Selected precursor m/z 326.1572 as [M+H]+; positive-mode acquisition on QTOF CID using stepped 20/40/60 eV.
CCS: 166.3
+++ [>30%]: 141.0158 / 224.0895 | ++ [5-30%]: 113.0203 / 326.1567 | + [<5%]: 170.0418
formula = C17H21F2NO3
smiles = O=C(c1ccc(F)cc1F)N1CCC(OCC2CCOC2)CC1
name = 1-(2,4-difluorobenzoyl)-4-[(oxolan-3-yl)methoxy]piperidine
